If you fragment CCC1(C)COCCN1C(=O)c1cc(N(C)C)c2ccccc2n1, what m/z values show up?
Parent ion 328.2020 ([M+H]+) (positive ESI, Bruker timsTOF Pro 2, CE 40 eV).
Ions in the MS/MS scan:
strong (>30%): 171.092 [C11H11N2+] 242.129 [C14H16N3O+]
medium (5-30%): 156.069 [C10H8N2+] 169.076 [C11H9N2+] 186.115 [C12H14N2+] 198.103 [C12H12N3+] 199.115
weak (<5%): 217.098
Collision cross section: 182.7
